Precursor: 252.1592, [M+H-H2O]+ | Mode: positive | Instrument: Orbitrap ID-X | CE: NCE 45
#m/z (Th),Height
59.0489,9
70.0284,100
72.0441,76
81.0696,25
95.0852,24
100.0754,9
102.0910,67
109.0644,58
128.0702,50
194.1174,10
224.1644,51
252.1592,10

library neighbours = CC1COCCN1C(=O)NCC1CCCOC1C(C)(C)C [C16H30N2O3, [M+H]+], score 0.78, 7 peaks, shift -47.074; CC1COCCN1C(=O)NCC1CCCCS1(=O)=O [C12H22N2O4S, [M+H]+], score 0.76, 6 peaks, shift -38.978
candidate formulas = C12H25F2NOS (0.0 ppm), C14H23NO4 (-0.8 ppm), C15H24FNS (+4.2 ppm); 7 CHNOPSFCl formulas within 5 ppm
formula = C14H23NO4
fragments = 102.0910 C5H12NO+; 72.0441 C3H6NO+; 70.0284 C3H4NO+
groups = carboxylic acid, amide, morpholine
smiles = CC1COCCN1C(=O)CC1(CC(=O)O)CCCC1
